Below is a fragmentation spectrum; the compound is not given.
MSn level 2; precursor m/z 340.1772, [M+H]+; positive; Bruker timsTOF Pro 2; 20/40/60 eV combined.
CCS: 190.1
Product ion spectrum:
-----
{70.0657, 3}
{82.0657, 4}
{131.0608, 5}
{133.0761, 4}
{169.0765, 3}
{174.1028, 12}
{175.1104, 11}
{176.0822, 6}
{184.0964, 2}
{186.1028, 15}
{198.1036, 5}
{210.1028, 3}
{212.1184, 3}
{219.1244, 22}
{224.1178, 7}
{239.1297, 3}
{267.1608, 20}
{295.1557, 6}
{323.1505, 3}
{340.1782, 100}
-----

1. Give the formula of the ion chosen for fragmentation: C18H22N5O2+
2. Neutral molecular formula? C18H21N5O2
3. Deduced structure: NC(=O)c1cc(N2CCN(CC(=O)Nc3ccccc3)CC2)ccn1
